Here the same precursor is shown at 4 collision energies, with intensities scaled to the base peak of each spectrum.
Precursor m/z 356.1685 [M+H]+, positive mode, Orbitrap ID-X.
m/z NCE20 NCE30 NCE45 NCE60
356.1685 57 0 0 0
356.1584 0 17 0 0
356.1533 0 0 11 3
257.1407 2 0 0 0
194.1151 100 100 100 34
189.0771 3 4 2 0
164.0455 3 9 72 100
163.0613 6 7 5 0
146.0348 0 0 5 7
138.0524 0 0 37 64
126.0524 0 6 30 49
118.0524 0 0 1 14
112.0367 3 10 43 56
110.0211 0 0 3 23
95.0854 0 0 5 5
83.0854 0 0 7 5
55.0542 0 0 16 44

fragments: 194.1151 C9H15F3N+, 138.0524 C5H7F3N+, 126.0524 C4H7F3N+, 112.0367 C3H5F3N+, 110.0211 C3H3F3N+, 55.0542 C4H7+
formula: C16H20F3N5O
smiles: CC(NC(=O)c1cc2ncccn2n1)C1CCN(CC(F)(F)F)CC1
